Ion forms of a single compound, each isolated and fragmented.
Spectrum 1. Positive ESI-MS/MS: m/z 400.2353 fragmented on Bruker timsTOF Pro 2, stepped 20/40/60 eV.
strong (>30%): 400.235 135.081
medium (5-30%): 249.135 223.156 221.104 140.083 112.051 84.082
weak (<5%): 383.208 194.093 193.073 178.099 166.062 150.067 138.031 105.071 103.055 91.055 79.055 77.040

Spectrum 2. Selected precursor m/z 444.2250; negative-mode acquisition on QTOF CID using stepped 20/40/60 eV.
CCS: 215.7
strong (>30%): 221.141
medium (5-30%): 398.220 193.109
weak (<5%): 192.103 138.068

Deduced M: 399.2280 from 400.2353 as [M+H]+; 399.2268 from 444.2250 as [M+HCOO]-.
{"formula": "C21H29N5O3", "fragments": "from the [M+HCOO]- precursor, 398.220 C21H28N5O3-; 221.141 C11H17N4O-; 193.109 C9H13N4O-; 138.068 C6H8N3O-", "smiles": "C1CC(Nc2cc(OCC)ncn2)CCN1C(=O)NCc1cc(C)cc(OC)c1"}
